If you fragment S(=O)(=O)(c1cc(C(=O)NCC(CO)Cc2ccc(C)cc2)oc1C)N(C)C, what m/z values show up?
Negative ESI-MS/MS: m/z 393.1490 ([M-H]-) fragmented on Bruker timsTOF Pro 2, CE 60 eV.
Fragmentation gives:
- 65.0040  1.000
- 65.0074  0.157
- 80.0278  0.523
- 117.0715  0.252
- 129.0704  0.190
- 143.9872  0.119
- 145.0645  0.924
- 147.0796  0.296
